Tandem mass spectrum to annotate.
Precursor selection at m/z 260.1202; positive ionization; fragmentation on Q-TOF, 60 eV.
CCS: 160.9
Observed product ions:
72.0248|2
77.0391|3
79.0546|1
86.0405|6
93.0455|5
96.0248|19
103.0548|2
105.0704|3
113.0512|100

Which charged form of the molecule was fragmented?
[M+H]+
What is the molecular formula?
C14H14FN3O
SMILES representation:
CC(NC(=O)Nc1ccncc1F)c1ccccc1
